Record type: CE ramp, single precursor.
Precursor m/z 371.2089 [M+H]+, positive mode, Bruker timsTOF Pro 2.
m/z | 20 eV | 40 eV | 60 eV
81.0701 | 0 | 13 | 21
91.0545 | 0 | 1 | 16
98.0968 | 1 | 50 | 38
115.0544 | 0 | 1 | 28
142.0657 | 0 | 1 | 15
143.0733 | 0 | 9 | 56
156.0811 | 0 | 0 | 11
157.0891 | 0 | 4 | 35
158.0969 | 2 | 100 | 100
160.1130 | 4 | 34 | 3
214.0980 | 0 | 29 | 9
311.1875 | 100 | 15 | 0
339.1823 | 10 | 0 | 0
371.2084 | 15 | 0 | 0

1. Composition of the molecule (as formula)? C20H26N4O3
2. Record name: methyl 1-{2-[5-methyl-1-(4-methylphenyl)-1H-1,2,3-triazol-4-yl]acetamido}cyclohexane-1-carboxylate
3. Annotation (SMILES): COC(=O)C1(NC(=O)Cc2nnn(-c3ccc(C)cc3)c2C)CCCCC1
